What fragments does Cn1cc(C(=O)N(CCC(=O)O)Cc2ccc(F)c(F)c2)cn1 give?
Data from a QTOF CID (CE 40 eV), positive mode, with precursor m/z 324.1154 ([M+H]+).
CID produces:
strong (>30%): 109.0404
medium (5-30%): 127.0362
